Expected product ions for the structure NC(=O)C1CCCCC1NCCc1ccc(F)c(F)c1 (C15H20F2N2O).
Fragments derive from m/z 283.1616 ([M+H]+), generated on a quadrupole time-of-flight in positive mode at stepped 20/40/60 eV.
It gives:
91.055=85(C7H7+)  101.039=351(C8H5+)  115.036=73(C6H5F2+)  121.045=170(C8H6F+)  141.052=999(C8H7F2+)  222.109=72(C13H14F2N+)  266.136=436(C15H18F2NO+)  283.163=755(C15H21F2N2O+)
CCS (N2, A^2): 162.4
